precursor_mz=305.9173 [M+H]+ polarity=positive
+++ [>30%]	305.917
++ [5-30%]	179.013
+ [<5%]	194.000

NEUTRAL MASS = 304.9104
FORMULA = C9H5ClINO
SMILES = Oc1c(I)cc(Cl)c2cccnc12
NAME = clioquinol
INSTRUMENT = Orbitrap ID-X
COLLISION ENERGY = NCE 20%
